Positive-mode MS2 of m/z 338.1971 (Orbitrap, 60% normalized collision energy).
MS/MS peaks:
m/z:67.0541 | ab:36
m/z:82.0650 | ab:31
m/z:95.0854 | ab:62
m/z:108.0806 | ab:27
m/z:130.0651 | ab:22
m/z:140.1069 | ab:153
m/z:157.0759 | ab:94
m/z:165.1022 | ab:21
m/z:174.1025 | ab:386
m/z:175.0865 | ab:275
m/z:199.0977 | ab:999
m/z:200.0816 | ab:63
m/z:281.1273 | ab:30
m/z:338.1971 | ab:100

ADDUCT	[M+H]+
PRECURSOR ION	C19H24N5O+
FORMULA	C19H23N5O
RDBE	11
GROUPS	aniline nitrogen; benzene ring; pyrimidine
SMILES	Cc1nc(Nc2nc(=O)cc(CCC(C)C)[nH]2)nc2c(C)cccc12
